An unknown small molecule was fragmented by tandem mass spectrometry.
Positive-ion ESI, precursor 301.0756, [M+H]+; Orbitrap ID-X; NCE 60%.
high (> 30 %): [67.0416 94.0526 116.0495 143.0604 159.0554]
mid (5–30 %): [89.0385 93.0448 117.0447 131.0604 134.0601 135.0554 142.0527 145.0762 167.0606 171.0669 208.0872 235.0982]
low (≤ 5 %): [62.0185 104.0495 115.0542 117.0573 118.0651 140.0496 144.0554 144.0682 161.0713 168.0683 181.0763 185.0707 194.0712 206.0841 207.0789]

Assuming [M+H]+, subtracting the adduct gives 301.0756 - 1.0073 = 300.0683 Da for the neutral.
Neutral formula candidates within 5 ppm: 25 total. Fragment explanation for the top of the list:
C14H12N4O2S +0.8 ppm, 100%
C9H7F3N8O -3.9 ppm, 93%
C12H17N2O3PS -4.8 ppm, 94%
Formula C14H12N4O2S matches the most product ion signal (+0.8 ppm, 11 rings plus double bonds).
Interpreting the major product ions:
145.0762 C9H9N2+, loss of C5H4N2O2S
144.0682 C9H8N2+, loss of C5H5N2O2S
143.0604 C9H7N2+, loss of C5H6N2O2S
142.0527 C9H6N2+, loss of C5H7N2O2S
94.0526 C5H6N2+, loss of C9H7N2O2S
93.0448 C5H5N2+, loss of C9H8N2O2S
For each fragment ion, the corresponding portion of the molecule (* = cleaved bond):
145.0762 *c1ccc(-n2cccn2)cc1
144.0682 *c1ccc(-n2cccn2)cc1
143.0604 *c1ccc(-n2cccn2)cc1
142.0527 *c1ccc(-n2cccn2)cc1
The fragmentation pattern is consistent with O=S(=O)(Nc1ccccn1)c1ccc(-n2cccn2)cc1, formula C14H12N4O2S.
